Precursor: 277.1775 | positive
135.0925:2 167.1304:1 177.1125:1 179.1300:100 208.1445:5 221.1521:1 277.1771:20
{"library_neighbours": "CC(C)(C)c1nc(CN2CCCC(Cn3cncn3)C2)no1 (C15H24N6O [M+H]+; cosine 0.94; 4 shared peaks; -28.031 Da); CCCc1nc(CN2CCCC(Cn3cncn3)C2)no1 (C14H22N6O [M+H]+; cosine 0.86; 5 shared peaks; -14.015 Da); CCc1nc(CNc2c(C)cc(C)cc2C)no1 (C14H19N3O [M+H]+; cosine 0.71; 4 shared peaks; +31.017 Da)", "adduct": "[M+H]+", "formula": "C13H20N6O", "fragments": "208.1445 C11H18N3O+, 179.1300 C9H15N4+", "groups": "tertiary amine; piperidine", "smiles": "CCc1nc(CN2CCCC(Cn3cncn3)C2)no1", "instrument": "Bruker timsTOF Pro 2", "collision_energy": "20 eV", "ccs": "162.3"}
